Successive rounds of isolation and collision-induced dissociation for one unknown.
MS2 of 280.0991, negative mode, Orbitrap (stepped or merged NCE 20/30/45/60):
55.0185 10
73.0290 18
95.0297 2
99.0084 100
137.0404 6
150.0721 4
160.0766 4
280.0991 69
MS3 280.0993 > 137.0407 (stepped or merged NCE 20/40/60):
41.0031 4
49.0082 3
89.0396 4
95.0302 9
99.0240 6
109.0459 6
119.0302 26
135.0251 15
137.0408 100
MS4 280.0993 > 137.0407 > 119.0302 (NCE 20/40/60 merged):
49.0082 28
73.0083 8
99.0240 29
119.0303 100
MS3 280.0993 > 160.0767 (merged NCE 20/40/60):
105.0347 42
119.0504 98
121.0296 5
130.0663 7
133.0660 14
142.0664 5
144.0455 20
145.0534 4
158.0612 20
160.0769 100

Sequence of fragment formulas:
C14H15FNO4- -(C6H9NO3)-> C8H6FO- -(H2O)-> C8H4F-
C14H15FNO4- -(C4H5FO3)-> C10H10NO-
1. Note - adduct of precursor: [M-H]-
2. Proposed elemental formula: C14H16FNO4
3. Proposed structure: O=C(O)CCC(=O)N1CCOC(c2ccc(F)cc2)C1
